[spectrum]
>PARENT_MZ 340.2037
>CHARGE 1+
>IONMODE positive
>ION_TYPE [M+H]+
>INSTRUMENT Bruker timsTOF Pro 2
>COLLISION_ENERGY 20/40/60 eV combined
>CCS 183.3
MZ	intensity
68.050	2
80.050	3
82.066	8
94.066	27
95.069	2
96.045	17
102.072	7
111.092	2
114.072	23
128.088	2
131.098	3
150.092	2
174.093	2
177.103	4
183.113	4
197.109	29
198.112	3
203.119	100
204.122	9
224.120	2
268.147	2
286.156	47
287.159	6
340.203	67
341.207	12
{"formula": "C17H26FN3O3", "smiles": "Cc1cc(CN2CC(F)CC2CNC(=O)C(C)OCC2CC2)on1"}
